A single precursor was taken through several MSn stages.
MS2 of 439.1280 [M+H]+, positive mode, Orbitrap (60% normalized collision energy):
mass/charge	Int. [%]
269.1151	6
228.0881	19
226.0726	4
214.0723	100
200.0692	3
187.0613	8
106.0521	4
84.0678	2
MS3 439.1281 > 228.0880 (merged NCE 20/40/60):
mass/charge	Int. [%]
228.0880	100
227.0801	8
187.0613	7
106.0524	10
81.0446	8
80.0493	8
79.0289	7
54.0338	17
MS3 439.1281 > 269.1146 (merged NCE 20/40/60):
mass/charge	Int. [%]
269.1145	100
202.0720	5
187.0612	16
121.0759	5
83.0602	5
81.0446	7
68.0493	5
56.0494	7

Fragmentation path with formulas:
C21H20ClN6O3+ -(C10H10ClNO2)-> C11H10N5O+
C21H20ClN6O3+ -(C8H7ClO2)-> C13H13N6O+
{"formula": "C21H19ClN6O3", "smiles": "O=C(COc1ccc(Cl)cc1)N1CCN(c2ccc3nnc(-c4ccco4)n3n2)CC1"}
